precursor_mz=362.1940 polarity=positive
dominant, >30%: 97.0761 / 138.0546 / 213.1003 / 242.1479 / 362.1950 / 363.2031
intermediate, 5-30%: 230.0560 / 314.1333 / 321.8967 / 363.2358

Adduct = [M+Na]+
Formula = C19H25N5O
Precursor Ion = C19H25N5NaO+
Smiles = Cc1cc(C)c(C(=O)N2CC(c3nc(C4CC4)n[nH]3)C(C3CC3)C2)[nH]1
Instrument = Bruker timsTOF Pro 2
Collision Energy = 20/40/60 eV combined
Ccs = 195.2
